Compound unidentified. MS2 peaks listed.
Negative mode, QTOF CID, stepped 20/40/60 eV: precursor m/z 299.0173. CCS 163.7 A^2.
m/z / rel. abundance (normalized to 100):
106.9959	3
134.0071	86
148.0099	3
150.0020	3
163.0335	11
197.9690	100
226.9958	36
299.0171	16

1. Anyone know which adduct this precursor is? [M-H]-
2. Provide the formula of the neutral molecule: C11H12N2O4S2
3. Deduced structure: CC(C(=O)O)N(C)S(=O)(=O)c1ccc2ncsc2c1
